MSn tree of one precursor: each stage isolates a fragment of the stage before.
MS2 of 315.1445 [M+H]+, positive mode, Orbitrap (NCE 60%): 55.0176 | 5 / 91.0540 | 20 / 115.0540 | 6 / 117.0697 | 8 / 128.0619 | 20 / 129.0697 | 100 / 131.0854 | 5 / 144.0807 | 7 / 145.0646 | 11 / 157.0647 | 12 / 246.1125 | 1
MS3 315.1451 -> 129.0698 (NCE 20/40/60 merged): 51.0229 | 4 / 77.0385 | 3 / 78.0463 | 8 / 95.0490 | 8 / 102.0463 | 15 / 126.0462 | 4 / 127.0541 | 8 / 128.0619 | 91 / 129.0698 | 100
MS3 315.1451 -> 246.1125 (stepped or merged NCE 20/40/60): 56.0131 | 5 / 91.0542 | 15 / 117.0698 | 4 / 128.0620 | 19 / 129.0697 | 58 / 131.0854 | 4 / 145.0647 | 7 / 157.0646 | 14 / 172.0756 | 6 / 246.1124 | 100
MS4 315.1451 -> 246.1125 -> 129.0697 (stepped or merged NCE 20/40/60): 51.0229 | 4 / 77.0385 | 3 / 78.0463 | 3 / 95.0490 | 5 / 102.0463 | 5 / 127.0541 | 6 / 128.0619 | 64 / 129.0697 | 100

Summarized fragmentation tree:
C16H19N4O3+ -(C6H10N4O3)-> C10H9+
C16H19N4O3+ -(C2H3N3)-> C14H16NO3+ -(C4H7NO3)-> C10H9+
{"formula": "C16H18N4O3", "smiles": "O=C(O)C1CN(C(=O)CCn2ccnn2)CC1c1ccccc1", "name": "rac-(3R,4S)-4-phenyl-1-[3-(1H-1,2,3-triazol-1-yl)propanoyl]pyrrolidine-3-carboxylic acid"}
